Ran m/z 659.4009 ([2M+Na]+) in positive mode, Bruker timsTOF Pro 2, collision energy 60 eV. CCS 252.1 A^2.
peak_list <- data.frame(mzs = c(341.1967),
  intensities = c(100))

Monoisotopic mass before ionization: 318.2056. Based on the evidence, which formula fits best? C17H26N4O2.
